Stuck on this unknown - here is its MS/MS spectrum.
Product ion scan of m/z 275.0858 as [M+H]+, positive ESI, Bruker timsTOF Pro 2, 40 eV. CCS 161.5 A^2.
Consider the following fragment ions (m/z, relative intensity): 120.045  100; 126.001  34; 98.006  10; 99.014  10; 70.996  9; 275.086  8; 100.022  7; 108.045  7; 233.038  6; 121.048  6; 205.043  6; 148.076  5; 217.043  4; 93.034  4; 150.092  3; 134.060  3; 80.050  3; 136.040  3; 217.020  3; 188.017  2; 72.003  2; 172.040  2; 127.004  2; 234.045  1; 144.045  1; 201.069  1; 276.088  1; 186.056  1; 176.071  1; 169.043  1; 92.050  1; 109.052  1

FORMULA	C14H14N2O2S
GROUPS	amide, benzene ring, thiazole
SMILES	Cc1ncsc1C(=O)N1c2ccccc2OCC1C
